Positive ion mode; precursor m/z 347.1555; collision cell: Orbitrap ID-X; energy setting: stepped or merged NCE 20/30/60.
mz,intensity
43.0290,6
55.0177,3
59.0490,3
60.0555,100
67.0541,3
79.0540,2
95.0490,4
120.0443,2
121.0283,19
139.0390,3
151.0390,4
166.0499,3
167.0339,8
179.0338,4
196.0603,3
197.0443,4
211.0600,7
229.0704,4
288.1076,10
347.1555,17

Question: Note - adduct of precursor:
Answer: [M+H]+
Question: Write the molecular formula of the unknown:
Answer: C13H22N4O7
Question: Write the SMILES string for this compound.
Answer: COC(C(O)CO)C1OC(C(=O)O)=CC(N=C(N)N)C1NC(C)=O
Question: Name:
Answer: Laninamivir
